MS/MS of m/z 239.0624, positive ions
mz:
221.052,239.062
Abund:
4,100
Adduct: [M+H]+
Candidate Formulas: C16H11Cl (+0.8 ppm), C11H8F2N2O2 (-1.1 ppm), C12H12FO2P (-3.2 ppm), C13H12ClFO (-4.0 ppm), C7H15N2O3PS (+4.3 ppm); 9 CHNOPSFCl formulas within 5 ppm
Formula: C11H8F2N2O2
Fragments: 221.052 C11H7F2N2O+
Groups: carboxylic acid; benzene ring; pyrazole; aryl fluoride
Smiles: Cc1cc(C(=O)O)nn1-c1ccc(F)cc1F
Instrument: Orbitrap ID-X
Collision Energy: NCE 20
